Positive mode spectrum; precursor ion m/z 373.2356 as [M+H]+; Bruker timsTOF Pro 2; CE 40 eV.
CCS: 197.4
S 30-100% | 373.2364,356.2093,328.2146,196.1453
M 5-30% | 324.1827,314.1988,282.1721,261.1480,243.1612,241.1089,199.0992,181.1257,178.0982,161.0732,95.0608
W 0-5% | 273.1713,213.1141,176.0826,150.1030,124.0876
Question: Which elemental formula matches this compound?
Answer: C19H28N6O2
Question: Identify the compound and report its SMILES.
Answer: COCc1cc(NC2CCC(=O)NC2c2cnn(C)c2)nc(C(C)(C)C)n1
